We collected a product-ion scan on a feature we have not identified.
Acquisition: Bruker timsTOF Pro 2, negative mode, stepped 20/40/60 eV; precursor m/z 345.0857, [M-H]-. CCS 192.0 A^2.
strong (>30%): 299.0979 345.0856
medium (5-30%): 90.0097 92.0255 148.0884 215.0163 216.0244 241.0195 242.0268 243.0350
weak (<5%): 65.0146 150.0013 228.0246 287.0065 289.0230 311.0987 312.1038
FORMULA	C16H18N4OS2
SMILES	CC(C)(C)n1cc(-c2nc3sc4c(c3c(=O)[nH]2)CCSC4)cn1
